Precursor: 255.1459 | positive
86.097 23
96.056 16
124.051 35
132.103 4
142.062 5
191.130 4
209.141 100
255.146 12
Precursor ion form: [M+H]+
Write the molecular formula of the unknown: C11H18N4O3
Main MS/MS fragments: 209.141 C10H17N4O+; 124.051 C5H6N3O+; 86.097 C5H12N+
What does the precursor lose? CH2O2 (formic acid (or H2O + CO)) to 209.141
Characteristic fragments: 86.097 = leucine/isoleucine immonium
Can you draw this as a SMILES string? Cc1n[nH]c(CC(=O)NC(CC(C)C)C(=O)O)n1
Which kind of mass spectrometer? Bruker timsTOF Pro 2
Collision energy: 20 eV
CCS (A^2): 164.9
